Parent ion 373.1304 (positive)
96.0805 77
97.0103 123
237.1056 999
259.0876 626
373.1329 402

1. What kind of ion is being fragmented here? [M+Na]+
2. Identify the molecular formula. C16H22N4O3S
3. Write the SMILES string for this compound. COCc1noc(C2CCCCN2CC(=O)NCc2cccs2)n1
4. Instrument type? Orbitrap ID-X
5. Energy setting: NCE 30
